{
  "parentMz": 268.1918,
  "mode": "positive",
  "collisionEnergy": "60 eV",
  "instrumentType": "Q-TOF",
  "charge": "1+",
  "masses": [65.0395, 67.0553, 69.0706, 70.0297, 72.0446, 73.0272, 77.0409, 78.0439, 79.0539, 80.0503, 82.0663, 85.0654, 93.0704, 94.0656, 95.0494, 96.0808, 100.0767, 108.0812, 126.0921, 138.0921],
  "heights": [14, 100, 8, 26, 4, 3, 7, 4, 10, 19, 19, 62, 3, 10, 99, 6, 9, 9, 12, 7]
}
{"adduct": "[M+H]+", "formula": "C15H25NO3", "smiles": "O=C(N1CCOCC2(CC2)C1)C1(OCC)CCCC1"}
